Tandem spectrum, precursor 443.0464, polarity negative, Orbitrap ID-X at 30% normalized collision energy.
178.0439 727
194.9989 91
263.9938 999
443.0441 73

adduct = [M-H]-
neutral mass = 444.0538
candidate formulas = C17H15F3N4O3S2 (-0.2 ppm), C22H12N4O5S (+1.9 ppm), C15H22Cl2N2O7S (+2.7 ppm), C14H17FO15 (-3.3 ppm), C21H16O9S (+4.9 ppm); 199 CHNOPSFCl formulas within 5 ppm
formula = C17H15F3N4O3S2
fragments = 178.0439 C8H8N3S-
smiles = Cc1nnc2sc(C(=O)NCc3ccc(S(=O)(=O)C(F)(F)F)cc3)c(N)c2c1C
